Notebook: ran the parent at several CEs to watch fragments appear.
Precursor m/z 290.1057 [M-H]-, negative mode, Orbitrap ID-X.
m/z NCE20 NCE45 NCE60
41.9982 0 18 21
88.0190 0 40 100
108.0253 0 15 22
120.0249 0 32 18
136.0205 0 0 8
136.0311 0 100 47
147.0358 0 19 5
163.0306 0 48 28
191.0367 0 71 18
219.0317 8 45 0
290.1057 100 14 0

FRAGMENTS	136.0311 C6H3FN3-, 41.9982 CNO-
FORMULA	C13H14FN5O2
SMILES	O=C(NCC(=O)N1CCCC1)c1cc(F)cc2n[nH]nc12
